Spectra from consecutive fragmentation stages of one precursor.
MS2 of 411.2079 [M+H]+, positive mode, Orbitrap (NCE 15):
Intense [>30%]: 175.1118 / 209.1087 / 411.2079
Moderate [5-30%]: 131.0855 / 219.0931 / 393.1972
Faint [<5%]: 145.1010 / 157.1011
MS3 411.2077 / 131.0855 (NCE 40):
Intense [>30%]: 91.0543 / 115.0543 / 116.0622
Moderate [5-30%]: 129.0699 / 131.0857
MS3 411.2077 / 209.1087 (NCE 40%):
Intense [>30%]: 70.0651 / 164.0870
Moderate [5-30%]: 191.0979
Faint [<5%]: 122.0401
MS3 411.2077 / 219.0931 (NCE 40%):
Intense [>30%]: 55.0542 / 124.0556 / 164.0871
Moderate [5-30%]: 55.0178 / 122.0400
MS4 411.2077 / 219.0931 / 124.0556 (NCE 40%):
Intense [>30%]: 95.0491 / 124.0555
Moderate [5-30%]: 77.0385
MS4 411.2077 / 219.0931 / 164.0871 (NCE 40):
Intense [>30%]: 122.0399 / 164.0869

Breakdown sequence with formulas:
C24H28FN2O3+, minus C14H17FN2O3 gives C10H11+
C24H28FN2O3+, minus C13H14O2 gives C11H14FN2O+
C24H28FN2O3+, minus C12H16O2 gives C12H12FN2O+, minus C5H5NO gives C7H7FN+
C24H28FN2O3+, minus C12H16O2 gives C12H12FN2O+, minus C2HNO gives C10H11FN+
Q: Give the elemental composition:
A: C24H27FN2O3
Q: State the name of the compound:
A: N-[1-(2-fluorophenyl)-2-oxopiperidin-3-yl]-4-(2-methylphenyl)oxane-4-carboxamide
Q: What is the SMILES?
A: Cc1ccccc1C1(C(=O)NC2CCCN(c3ccccc3F)C2=O)CCOCC1
